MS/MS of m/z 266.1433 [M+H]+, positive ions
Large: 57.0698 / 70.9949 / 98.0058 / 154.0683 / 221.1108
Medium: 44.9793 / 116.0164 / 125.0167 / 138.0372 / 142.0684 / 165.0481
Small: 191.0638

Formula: C12H19N5S
Fragments: 154.0683 C8H12NS+; 98.0058 C4H4NS+; 57.0698 C4H9+
Diagnostic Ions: 57.0698 = butyl cation
Name: 1-{1-[(2-tert-butyl-1,3-thiazol-4-yl)methyl]-1H-1,2,3-triazol-4-yl}ethan-1-amine
Smiles: CC(N)c1cn(Cc2csc(C(C)(C)C)n2)nn1
Instrument: Orbitrap ID-X, MSn scans merged into one pseudo-MS2
Collision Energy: stepped or merged NCE 15/20/40/60
